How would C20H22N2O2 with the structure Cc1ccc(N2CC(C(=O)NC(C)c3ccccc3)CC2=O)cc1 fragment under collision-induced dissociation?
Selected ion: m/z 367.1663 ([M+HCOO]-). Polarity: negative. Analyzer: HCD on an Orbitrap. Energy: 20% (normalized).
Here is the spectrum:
44.9976 (74) | 202.0862 (100) | 321.1596 (11)
